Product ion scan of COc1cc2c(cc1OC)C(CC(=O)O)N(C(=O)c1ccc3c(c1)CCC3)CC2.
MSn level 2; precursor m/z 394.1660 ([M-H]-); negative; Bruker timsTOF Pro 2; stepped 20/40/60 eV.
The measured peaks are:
```text
* 146.0374 49 [C9H6O2-]
* 147.0450 999 [C9H7O2-]
* 160.0764 42 [C10H10NO-]
* 162.0682 435 [C10H10O2-]
* 177.0910 69 [C11H13O2-]
* 350.1750 304 [C22H24NO3-]
* 394.1650 274 [C23H24NO5-]
```
